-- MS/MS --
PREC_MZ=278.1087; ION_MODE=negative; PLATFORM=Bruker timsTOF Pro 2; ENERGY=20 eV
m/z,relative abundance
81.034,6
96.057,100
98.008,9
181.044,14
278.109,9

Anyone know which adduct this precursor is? [M-H]-
Formula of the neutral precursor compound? C12H17N5OS
State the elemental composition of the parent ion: C12H16N5OS-
Annotate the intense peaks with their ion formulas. 181.044 C8H9N2OS-; 98.008 C4H4NS-; 96.057 C4H6N3-
Determine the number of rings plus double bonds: 7
Structural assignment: CCC(NC(=O)Nc1ccnn1C)c1nc(C)cs1
